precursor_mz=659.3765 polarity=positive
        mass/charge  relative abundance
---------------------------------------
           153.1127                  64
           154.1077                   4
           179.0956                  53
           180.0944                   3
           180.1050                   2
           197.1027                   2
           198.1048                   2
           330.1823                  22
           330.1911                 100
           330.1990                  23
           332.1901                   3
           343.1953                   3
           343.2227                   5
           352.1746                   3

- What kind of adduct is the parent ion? [2M+H]+
- Which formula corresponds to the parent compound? C17H23N5O2
- Precursor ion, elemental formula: C34H47N10O4+
- Any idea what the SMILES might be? O=C(NCc1nnc2n1CCCC2)NC(CO)Cc1ccccc1
- MS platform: Bruker timsTOF Pro 2
- Energy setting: 40 eV
- Collision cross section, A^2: 245.1
